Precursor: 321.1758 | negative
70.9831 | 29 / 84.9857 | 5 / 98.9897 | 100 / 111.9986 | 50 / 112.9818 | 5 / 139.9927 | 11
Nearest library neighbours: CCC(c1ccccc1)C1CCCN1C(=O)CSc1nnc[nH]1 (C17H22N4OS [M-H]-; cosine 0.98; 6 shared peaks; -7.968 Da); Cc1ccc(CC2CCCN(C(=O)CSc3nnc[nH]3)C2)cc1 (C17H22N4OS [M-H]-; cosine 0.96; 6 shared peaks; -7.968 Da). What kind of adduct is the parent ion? [M-H]-. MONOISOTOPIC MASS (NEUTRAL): 322.1827. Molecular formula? C16H26N4OS. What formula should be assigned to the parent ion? C16H25N4OS-. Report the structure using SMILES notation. O=C(CSc1nnc[nH]1)N(C1CCCCC1)C1CCCCC1. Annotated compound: N,N-dicyclohexyl-2-(4H-1,2,4-triazol-3-ylsulfanyl)acetamide. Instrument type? Bruker timsTOF Pro 2. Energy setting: 60 eV. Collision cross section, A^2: 178.5.
